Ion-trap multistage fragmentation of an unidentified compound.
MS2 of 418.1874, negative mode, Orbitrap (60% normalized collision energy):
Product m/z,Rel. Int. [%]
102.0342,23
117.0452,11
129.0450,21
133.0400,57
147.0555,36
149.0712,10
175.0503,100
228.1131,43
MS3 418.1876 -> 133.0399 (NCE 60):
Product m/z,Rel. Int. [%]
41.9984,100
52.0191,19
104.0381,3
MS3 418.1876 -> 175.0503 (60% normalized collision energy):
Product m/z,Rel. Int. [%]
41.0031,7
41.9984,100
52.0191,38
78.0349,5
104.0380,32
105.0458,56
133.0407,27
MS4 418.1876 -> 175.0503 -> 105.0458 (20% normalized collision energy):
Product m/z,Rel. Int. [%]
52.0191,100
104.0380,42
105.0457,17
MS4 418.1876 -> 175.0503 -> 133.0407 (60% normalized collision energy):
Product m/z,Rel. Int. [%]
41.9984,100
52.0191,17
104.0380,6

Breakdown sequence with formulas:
C23H24N5O3- -(C16H19N3O2)-> C7H5N2O-
C23H24N5O3- -(C14H17N3O)-> C9H7N2O2- -(C3H2O2)-> C6H5N2-
C23H24N5O3- -(C14H17N3O)-> C9H7N2O2- -(C2H2O)-> C7H5N2O-
Fragmented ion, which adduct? [M-H]-. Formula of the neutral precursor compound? C23H25N5O3. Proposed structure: CC(=O)Nc1ccc(NC(=O)Cn2nc(C(=O)N3CCCCC3)c3ccccc32)cc1. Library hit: N-(4-ACETAMIDOPHENYL)-2-[3-(PIPERIDINE-1-CARBONYL)-1H-INDAZOL-1-YL]ACETAMIDE.
